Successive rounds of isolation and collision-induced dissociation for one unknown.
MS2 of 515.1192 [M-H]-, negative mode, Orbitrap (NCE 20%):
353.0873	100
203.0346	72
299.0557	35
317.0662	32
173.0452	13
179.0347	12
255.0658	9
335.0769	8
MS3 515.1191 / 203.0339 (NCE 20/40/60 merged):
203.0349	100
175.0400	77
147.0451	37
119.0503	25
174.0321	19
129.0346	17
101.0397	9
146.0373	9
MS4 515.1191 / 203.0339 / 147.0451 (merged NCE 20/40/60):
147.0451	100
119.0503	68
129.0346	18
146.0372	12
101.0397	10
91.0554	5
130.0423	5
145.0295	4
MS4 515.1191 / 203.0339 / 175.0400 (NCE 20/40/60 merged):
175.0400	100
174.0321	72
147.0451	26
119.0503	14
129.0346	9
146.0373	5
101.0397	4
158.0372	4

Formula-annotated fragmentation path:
C25H23O12-, minus C14H16O8 gives C11H7O4-, minus C2O2 gives C9H7O2-
C25H23O12-, minus C14H16O8 gives C11H7O4-, minus CO gives C10H7O3-
Formula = C25H24O12
Class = Organooxygen compounds
Smiles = O=C(C=Cc1ccc(O)c(O)c1)OC1C(O)CC(OC(=O)C=Cc2ccc(O)c(O)c2)(C(=O)O)CC1O
Name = 1,4-Dicaffeoylquinic acid
